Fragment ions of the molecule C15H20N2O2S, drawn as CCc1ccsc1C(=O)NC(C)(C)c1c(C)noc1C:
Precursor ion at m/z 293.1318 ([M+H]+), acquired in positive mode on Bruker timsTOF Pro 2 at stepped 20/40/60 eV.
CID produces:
77.039,7
80.050,6
96.081,32
111.027,7
138.092,100
139.022,48
156.048,14
293.132,26
